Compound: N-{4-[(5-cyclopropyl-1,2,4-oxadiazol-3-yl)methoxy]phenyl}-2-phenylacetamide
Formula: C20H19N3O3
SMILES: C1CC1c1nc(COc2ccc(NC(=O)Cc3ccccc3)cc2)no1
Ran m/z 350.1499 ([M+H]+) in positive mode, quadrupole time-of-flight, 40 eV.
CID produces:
91.055 | 56% C7H7+
94.066 | 20% C6H8N+
95.061 | 12% C5H7N2+
119.061 | 17%
122.061 | 16% C7H8NO+
123.057 | 19% C6H7N2O+
134.072 | 10%
136.088 | 9%
147.056 | 67% C8H7N2O+
164.083 | 100% C8H10N3O+
165.067 | 10%
282.124 | 11% C16H16N3O2+
